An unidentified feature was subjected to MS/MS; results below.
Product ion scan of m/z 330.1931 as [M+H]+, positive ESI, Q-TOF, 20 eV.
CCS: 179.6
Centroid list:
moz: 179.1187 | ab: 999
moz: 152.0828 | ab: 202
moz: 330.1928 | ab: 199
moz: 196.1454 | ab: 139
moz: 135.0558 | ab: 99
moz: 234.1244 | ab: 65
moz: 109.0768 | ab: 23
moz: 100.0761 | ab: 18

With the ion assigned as [M+H]+, the free molecule has mass 330.1931 - 1.0073 = 329.1858.
Accurate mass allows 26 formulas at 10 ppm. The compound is C17H23N5O2 (+2.0 ppm, 9 rings plus double bonds).
Subformula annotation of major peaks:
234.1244 C12H16N3O2+, loss of C5H8N2
196.1454 C10H18N3O+, loss of C7H6N2O
179.1187 C10H15N2O+, loss of C7H9N3O
152.0828 C7H10N3O+, loss of C10H14N2O
135.0558 C7H7N2O+, loss of C10H17N3O
Result: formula C17H23N5O2, SMILES CCn1cc(C2OCCCC2NC(=O)Nc2ccc(C)nc2)cn1
